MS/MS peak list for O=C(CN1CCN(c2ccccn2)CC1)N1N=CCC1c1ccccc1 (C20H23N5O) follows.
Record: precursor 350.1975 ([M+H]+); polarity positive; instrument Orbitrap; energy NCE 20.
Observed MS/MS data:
121.0754 595
147.0912 47
176.1177 293
350.1970 999
